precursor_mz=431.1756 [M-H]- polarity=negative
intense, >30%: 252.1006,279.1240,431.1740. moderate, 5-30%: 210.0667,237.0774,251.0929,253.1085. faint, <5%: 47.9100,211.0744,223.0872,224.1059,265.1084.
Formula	C21H28N4O4S
Fragments	279.1240 C16H15N4O-; 253.1085 C14H13N4O-; 251.0929 C14H11N4O-
Smiles	COCCOc1cc2nccc(Nc3n[nH]c(C)c3C)c2cc1S(=O)(=O)C(C)(C)C
Name	RIP2 kinase inhibitor 2
Instrument	Orbitrap ID-X
Collision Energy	NCE 20/45/60 merged
